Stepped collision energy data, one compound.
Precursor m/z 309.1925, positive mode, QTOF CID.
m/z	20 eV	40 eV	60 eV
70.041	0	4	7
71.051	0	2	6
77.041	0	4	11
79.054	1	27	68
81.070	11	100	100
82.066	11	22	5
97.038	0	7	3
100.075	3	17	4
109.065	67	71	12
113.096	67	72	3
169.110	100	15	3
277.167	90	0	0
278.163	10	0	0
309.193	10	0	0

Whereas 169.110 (C7H13N4O+) is the most intense fragment under gentle conditions, 81.070 (C6H9+) prevails under harsh ones.
ADDUCT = [M+H]+
FRAGMENTS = 277.167 C14H21N4O2+, 169.110 C7H13N4O+, 113.096 C7H13O+, 109.065 C7H9O+, 100.075 C5H10NO+, 82.066 C5H8N+, 81.070 C6H9+, 79.054 C6H7+
FORMULA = C15H24N4O3
SMILES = COC1(C(=O)N2CCC(O)(Cn3ccnn3)C2)CCCCC1
NAME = 1-(1-methoxycyclohexanecarbonyl)-3-[(1H-1,2,3-triazol-1-yl)methyl]pyrrolidin-3-ol
